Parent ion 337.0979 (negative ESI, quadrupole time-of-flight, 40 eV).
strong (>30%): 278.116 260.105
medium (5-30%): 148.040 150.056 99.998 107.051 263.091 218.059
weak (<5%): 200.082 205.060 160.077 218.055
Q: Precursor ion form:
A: [M-H]-
Q: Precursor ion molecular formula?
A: C14H17N4O4S-
Q: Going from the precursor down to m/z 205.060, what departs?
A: C4H8N2OS
Q: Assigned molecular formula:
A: C14H18N4O4S
Q: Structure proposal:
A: c1(OC)ccc(CN(CCO)C(=O)Nc2nncs2)c(OC)c1
